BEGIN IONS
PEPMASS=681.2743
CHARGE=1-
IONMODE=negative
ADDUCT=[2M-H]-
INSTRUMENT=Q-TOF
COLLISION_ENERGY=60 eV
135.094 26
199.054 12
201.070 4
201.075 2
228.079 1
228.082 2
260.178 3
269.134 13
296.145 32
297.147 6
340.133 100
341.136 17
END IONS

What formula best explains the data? C15H23N3O4S
Please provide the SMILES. O=C(O)CC1CCCN(S(=O)(=O)c2cnn(C3CCCC3)c2)C1
Known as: 2-{1-[(1-cyclopentyl-1H-pyrazol-4-yl)sulfonyl]piperidin-3-yl}acetic acid
